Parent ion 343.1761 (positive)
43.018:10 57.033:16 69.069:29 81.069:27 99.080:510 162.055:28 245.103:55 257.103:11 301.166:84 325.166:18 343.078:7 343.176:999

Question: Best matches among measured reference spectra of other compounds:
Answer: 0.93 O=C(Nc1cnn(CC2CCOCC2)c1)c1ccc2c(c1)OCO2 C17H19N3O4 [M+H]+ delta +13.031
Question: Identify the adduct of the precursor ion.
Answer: [M+H]+
Question: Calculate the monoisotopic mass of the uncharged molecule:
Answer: 342.1692
Question: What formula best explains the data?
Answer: C18H22N4O3
Question: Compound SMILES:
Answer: c1c(NC(=O)c2ccc(NC(C)=O)cc2)cnn1CC1CCOCC1
Question: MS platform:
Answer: Orbitrap ID-X
Question: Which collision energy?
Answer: 20% (normalized)
